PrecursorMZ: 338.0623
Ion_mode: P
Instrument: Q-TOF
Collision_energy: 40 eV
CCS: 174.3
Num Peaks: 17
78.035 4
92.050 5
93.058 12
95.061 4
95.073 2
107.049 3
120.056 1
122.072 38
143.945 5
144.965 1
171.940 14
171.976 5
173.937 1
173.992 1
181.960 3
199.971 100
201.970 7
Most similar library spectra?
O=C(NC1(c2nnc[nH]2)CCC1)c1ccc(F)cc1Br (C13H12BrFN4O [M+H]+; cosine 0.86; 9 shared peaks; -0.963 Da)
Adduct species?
[M+H]+
Identify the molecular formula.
C13H16BrN5O
Rings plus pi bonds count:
8
Top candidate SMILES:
CCn1cc(Br)cc1C(=O)NC1(c2nnc[nH]2)CCC1
What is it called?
4-bromo-1-ethyl-N-[1-(4H-1,2,4-triazol-3-yl)cyclobutyl]-1H-pyrrole-2-carboxamide
